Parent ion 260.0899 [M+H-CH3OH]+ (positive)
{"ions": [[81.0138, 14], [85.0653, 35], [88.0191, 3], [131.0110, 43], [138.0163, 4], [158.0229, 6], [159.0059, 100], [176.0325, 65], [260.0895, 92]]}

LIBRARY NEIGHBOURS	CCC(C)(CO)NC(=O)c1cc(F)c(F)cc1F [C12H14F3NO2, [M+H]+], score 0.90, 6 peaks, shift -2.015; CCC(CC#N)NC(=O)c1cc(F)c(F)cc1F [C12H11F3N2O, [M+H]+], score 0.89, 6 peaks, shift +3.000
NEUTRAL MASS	291.1082
FORMULA	C13H16F3NO3
NAME	2,4,5-trifluoro-N-(4-hydroxy-1-methoxy-2-methylbutan-2-yl)benzamide
SMILES	COCC(C)(CCO)NC(=O)c1cc(F)c(F)cc1F
INSTRUMENT	Bruker timsTOF Pro 2
COLLISION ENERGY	stepped 20/40/60 eV
CCS	148.2
